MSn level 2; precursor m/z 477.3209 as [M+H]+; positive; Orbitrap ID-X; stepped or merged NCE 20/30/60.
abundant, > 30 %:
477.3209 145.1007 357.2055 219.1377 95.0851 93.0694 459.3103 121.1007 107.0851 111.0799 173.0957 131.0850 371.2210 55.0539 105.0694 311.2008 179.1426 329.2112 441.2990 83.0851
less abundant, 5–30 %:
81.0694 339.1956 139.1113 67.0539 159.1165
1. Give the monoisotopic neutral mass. 476.3138
2. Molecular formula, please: C28H44O6
3. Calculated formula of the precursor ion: C28H45O6+
4. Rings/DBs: 7
5. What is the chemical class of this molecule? Steroids and steroid derivatives / Bile acids, alcohols and derivatives
6. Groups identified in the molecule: ketone; alcohol; steroid-type tetracycle
7. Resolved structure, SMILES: C=C(CC(O)C(C)(O)C1CCC2(O)C3=CC(=O)C4CC(O)C(O)CC4(C)C3CCC12C)C(C)C
8. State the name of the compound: Ergosta-7,24(28)-dien-6-one, 2,3,14,20,22-pentahydroxy-, (2beta,3beta,5beta,22R)-
9. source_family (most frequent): Polyporaceae
